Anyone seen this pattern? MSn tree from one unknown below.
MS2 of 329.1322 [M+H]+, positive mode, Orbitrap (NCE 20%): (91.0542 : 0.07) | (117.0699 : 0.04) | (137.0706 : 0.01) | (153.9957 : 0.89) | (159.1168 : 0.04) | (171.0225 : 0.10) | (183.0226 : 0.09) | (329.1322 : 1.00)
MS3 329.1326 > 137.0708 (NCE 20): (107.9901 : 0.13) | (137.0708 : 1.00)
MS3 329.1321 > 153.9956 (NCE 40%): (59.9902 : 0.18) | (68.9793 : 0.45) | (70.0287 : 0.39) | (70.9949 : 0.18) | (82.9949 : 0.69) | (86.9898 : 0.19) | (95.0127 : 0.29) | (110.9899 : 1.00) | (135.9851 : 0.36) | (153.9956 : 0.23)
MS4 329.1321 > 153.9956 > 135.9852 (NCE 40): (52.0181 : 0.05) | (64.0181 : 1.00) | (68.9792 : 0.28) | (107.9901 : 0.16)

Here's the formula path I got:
C18H21N2O2S+ -(C12H17N)-> C6H4NO2S+ -(H2O)-> C6H2NOS+
{"formula": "C18H20N2O2S", "smiles": "C1CC(CCc2ccccc2)N(C(=O)c2cc(C(N)=O)cs2)C1"}
